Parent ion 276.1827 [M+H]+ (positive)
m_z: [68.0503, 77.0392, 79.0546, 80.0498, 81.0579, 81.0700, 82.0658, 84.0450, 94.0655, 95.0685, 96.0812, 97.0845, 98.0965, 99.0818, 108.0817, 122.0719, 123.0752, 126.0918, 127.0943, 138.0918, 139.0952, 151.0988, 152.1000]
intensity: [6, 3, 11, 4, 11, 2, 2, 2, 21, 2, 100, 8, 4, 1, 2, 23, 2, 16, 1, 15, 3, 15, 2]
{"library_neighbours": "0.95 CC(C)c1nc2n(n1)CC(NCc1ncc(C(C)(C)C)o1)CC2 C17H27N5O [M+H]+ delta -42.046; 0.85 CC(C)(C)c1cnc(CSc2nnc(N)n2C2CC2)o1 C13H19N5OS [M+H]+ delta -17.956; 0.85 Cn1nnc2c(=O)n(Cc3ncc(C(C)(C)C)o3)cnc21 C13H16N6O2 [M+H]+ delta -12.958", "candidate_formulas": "C11H22FN5O2 (-1.2 ppm), C14H21N5O (+3.0 ppm), C12H26N3O2P (-3.1 ppm), C9H21F4N5 (+7.7 ppm), C13H25NO5 (+7.8 ppm); 8 CHNOPSFCl formulas within 10 ppm", "formula": "C14H21N5O", "smiles": "CC(C)(C)c1cnc(CNC2CCc3ncnn3C2)o1", "instrument": "Bruker timsTOF Pro 2", "collision_energy": "40 eV", "ccs": "173.7"}
